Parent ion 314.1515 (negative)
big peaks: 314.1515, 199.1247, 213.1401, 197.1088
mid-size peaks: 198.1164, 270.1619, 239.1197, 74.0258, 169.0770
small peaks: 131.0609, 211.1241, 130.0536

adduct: [M-H]-
candidate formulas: C10H27ClN5O2P (-1.0 ppm), C17H21N3O3 (+1.5 ppm), C15H18FN7 (-6.3 ppm); 34 CHNOPSFCl formulas within 10 ppm
formula: C17H21N3O3
neutral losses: CO2 (carbon dioxide) to 270.1619
diagnostic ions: 74.0258 = glycinate
smiles: O=C(O)CNC(=O)Cn1c(C2CCCCC2)nc2ccccc21
instrument: Bruker timsTOF Pro 2
collision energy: 20/40/60 eV combined
ccs: 183.1
